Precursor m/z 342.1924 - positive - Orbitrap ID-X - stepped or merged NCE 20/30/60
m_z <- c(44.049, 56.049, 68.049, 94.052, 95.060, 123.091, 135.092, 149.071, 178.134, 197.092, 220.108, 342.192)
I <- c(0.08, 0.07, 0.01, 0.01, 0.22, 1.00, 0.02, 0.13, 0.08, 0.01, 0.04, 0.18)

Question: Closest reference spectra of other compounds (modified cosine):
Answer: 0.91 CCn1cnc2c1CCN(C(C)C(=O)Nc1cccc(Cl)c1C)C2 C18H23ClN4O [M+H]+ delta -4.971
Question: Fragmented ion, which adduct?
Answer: [M+H]+
Question: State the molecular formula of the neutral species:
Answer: C18H23N5O2
Question: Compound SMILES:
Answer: CCn1cnc2c1CCN(C(C)C(=O)Nc1ccc(C(N)=O)cc1)C2
